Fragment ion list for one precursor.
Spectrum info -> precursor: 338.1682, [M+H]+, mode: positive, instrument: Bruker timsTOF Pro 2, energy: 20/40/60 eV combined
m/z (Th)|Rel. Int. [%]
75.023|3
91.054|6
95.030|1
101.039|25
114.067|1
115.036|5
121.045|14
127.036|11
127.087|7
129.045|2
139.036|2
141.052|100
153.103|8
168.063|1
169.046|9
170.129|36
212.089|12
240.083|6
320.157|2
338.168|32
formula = C17H21F2N3O2
groups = amide, benzene ring, aryl fluoride
smiles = CC(NC(=O)CCc1cccc(F)c1F)c1nc(C(C)(C)C)no1
